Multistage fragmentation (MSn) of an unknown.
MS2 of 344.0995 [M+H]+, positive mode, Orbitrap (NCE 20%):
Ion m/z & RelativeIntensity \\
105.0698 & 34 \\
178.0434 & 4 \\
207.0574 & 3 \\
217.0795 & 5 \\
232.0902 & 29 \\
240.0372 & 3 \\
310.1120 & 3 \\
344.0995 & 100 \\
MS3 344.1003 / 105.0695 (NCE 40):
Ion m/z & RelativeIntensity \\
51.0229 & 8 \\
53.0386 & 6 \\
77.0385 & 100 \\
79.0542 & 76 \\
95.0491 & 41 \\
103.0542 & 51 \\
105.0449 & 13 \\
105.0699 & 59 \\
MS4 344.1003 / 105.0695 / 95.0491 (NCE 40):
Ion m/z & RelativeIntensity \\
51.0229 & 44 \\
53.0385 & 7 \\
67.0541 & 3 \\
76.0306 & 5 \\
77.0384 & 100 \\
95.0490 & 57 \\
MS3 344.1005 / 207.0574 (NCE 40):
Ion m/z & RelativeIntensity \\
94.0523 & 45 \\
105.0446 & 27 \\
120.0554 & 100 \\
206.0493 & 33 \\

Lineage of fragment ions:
C16H18N5S2+, minus C8H9N5S2 gives C8H9+
C16H18N5S2+, minus C8H9S gives C8H9N5S+
formula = C16H17N5S2
smiles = CSc1nnc(CSc2ncccn2)n1CCc1ccccc1
